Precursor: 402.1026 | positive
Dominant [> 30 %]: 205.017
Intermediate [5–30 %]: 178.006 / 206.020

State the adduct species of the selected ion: [M+H]+. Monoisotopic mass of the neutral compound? 401.0942. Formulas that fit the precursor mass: C18H22ClFNO4P (-1.4 ppm), C10H18ClF2N9O2S (-1.9 ppm), C20H17ClFN3O3 (+2.7 ppm), C13H25ClF4NO2PS (-3.7 ppm); 180 CHNOPSFCl formulas within 10 ppm. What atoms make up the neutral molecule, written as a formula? C20H17ClFN3O3. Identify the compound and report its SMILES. COC(=O)C(CNC(=O)c1c[nH]nc1-c1ccc(Cl)cc1)c1ccc(F)cc1. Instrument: Bruker timsTOF Pro 2. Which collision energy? 40 eV. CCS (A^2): 186.3.
